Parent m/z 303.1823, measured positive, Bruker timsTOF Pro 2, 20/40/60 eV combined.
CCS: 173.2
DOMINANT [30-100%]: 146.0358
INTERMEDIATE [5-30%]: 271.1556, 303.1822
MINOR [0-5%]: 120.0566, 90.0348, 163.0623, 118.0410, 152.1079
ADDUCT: [M+H]+
NEUTRAL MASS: 302.1743
PRECURSOR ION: C16H23N4O2+
FRAGMENTS: 271.1556 C15H19N4O+, 146.0358 C7H4N3O+
NEUTRAL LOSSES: CH4O (methanol) to 271.1556
FORMULA: C16H22N4O2
RDBE: 8
GROUPS: amide, methoxy, pyrazole
SMILES: COCCC1(CNC(=O)c2cnn3ncccc23)CCCC1
